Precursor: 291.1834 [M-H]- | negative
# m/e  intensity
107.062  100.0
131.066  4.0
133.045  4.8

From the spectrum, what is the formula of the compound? C15H24N4O2
Top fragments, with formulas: 107.062 C6H7N2-
Elucidated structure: c1cc(C)cnc1NC(=O)CCNC(=O)NC(C)C(C)C
MS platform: Bruker timsTOF Pro 2
Collision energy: 60 eV
CCS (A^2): 173.6
